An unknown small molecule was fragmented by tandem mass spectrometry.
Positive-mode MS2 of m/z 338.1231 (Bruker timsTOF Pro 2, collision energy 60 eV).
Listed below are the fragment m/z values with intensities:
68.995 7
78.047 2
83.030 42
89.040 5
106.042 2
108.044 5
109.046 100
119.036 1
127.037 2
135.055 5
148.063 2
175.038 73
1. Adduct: [M+H]+
2. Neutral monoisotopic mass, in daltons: 337.1150
3. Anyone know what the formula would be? C15H14F3N5O
4. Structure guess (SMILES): c1ccc(OC(F)(F)F)cc1CNc1ncnc2c1ncn2CC
